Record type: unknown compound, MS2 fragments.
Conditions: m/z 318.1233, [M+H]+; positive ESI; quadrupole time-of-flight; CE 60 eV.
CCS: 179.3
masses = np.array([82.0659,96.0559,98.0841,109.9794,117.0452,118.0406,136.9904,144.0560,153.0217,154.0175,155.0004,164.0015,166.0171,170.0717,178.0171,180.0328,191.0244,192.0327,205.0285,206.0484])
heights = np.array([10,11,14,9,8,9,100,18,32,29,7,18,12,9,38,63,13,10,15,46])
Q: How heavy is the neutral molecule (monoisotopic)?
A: 317.1156
Q: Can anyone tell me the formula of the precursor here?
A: C14H17ClN7+
Q: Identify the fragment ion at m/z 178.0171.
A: C8H5ClN3+
Q: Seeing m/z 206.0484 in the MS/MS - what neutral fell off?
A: C4H8N4
Q: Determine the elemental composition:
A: C14H16ClN7
Q: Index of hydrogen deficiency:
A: 10
Q: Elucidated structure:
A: Cc1nc(CN2CCN(c3ncc(C#N)cc3Cl)CC2)n[nH]1
